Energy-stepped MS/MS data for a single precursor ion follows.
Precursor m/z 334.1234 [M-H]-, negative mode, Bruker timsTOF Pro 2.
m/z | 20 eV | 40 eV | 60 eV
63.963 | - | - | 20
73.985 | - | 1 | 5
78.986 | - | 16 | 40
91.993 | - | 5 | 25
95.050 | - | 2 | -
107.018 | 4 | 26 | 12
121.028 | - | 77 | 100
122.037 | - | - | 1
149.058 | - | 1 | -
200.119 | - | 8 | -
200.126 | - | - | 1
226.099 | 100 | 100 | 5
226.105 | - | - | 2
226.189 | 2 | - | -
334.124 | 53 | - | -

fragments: 226.099 C13H12N3O-; 107.018 C3H7O2S-; 78.986 CH3O2S-; 63.963 O2S-
formula: C16H21N3O3S
smiles: Cc1ccccc1CCc1cc(NC(=O)C(C)S(C)(=O)=O)[nH]n1
